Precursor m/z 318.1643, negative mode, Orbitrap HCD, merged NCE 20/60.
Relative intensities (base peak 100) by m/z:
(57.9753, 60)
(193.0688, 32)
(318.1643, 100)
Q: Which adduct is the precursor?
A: [M-H]-
Q: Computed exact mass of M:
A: 319.1718
Q: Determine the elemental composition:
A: C17H25N3OS
Q: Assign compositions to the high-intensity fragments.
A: 57.9753 CNS-
Q: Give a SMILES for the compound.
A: CN1CCN(C(=S)NC(=O)c2ccc(C(C)(C)C)cc2)CC1
